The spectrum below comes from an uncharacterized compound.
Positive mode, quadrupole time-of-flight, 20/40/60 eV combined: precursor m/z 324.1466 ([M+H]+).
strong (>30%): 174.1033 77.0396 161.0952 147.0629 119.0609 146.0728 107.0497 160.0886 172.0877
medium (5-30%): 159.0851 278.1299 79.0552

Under [M+H]+, neutral M equals 324.1466 - 1.0073 = 323.1393 Da.
Only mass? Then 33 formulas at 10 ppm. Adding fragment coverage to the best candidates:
C14H18FN5O3 -0.1 ppm, 87%
C15H22N3O3P -1.7 ppm, 87%
C16H22ClN3O2 -2.3 ppm, 87%
C17H17N5O2 +3.4 ppm, 87%
C14H21N5O2S -7.0 ppm, 87%
Rather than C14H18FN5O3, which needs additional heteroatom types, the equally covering C17H17N5O2 is selected (+3.4 ppm, RDBE 12).
Reading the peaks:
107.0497 C7H7O+, loss of C10H11N5O
79.0552 C6H7+, loss of C11H11N5O2
77.0396 C6H5+, loss of C11H13N5O2; phenyl
Fragment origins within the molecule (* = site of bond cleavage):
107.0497 *COc1ccccc1
79.0552 *c1ccccc1
77.0396 *c1ccccc1
Answer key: N-[2-(5-ethyl-1H-1,2,3,4-tetrazol-1-yl)phenyl]-2-phenoxyacetamide (C17H17N5O2); SMILES CCc1nnnn1-c1ccccc1NC(=O)COc1ccccc1
